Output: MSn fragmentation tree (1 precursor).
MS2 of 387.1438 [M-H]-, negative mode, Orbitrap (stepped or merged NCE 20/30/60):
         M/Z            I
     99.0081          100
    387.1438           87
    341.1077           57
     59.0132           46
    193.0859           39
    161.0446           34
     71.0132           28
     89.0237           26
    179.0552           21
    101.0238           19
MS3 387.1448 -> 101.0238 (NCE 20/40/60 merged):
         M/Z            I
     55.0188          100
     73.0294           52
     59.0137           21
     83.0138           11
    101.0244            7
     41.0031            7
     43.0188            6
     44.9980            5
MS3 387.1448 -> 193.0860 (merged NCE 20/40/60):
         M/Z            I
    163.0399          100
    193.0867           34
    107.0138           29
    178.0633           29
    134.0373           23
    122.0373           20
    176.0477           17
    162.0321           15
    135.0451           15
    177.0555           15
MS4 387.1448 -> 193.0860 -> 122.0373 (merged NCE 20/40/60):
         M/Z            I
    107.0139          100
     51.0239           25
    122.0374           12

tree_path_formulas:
C21H23O7- -(C17H18O4)-> C4H5O3-
C21H23O7- -(C10H10O4)-> C11H13O3- -(C4H7O)-> C7H6O2-
1. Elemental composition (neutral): C21H24O7
2. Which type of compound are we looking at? Lignans, neolignans and related compounds > Furanoid lignans
3. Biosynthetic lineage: Shikimates and Phenylpropanoids; Lignans; Dibenzylbutyrolactone lignans
4. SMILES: COc1cc(CC2(O)C(=O)OCC2Cc2ccc(OC)c(OC)c2)ccc1O
5. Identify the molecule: Trachelogenin
